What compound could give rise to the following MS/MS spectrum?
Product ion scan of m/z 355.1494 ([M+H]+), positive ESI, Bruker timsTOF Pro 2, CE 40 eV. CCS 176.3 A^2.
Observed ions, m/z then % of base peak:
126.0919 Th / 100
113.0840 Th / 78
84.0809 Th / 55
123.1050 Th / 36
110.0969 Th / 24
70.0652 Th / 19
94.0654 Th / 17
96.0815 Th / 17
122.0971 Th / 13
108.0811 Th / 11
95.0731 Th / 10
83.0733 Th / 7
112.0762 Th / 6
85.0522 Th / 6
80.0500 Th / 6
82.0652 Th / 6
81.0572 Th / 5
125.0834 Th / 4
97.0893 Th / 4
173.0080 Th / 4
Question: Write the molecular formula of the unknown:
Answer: C17H23FN2O3S
Question: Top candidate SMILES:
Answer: CC(=O)N(CC1CCCN1S(=O)(=O)c1ccc(C)cc1F)C1CC1
